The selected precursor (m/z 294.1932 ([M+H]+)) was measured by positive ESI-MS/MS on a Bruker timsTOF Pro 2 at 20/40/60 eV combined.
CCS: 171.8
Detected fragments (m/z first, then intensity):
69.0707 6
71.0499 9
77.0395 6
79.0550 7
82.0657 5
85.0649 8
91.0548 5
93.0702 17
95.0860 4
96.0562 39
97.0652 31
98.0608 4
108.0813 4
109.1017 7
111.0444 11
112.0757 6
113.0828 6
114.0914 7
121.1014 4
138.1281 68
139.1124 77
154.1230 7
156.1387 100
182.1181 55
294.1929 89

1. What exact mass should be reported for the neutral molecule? 293.1852
2. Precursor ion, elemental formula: C14H24N5O2+
3. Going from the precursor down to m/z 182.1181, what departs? C4H8N4
4. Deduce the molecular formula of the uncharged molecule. C14H23N5O2
5. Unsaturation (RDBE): 6
6. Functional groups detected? urea
7. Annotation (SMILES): O1CCCC1C1N(C(=O)NCc2cnn(C)n2)CC1(C)C
